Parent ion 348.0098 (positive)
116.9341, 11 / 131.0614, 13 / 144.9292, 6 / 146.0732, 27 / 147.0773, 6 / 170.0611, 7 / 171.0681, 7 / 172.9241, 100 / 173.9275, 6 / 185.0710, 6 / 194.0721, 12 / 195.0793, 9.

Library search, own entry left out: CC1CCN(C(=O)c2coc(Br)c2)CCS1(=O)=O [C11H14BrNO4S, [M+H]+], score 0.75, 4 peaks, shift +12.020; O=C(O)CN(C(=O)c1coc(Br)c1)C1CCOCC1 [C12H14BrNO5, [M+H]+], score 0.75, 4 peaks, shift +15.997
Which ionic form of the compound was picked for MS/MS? [M+H]+
State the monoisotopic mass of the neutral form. 347.0018
Candidate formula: C13H10BrN5O2
Determine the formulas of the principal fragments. 172.9241 C5H2BrO2+; 170.0611 C11H8NO+; 144.9292 C4H2BrO+; 116.9341 C3H2Br+
Connectivity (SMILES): Brc1ccc(C(=O)Nc2cc(-n3cnnn3)ccc2C)o1
Instrument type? Bruker timsTOF Pro 2
Collision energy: 40 eV
CCS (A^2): 178.0
